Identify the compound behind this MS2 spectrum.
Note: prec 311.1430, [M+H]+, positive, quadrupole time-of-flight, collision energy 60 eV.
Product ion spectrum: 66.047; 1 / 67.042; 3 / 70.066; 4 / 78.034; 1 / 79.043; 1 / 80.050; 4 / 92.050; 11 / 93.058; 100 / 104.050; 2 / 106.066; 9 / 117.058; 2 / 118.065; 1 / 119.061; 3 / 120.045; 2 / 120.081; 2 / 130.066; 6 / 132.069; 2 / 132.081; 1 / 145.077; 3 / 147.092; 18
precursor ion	C15H23N2O3S+
fragments	147.092 C9H11N2+, 130.066 C9H8N+, 106.066 C7H8N+, 93.058 C6H7N+, 92.050 C6H6N+
formula	C15H22N2O3S
groups	amide, pyridine, pyrrolidine
smiles	CC(C)CS(=O)(=O)CC(=O)N1CCCC1c1ccncc1
